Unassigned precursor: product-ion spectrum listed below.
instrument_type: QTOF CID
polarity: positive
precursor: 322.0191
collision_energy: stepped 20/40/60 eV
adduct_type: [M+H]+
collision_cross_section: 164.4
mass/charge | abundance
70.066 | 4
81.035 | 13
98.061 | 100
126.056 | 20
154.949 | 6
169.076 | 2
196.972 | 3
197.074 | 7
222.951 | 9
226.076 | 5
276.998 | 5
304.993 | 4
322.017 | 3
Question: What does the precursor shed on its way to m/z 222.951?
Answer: C5H9NO
Question: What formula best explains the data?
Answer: C13H12BrN3O2
Question: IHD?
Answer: 9
Question: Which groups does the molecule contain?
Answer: amide, benzene ring, aryl bromide
Question: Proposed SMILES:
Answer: NC(=O)C1CCC1c1nc(-c2ccc(Br)cc2)no1
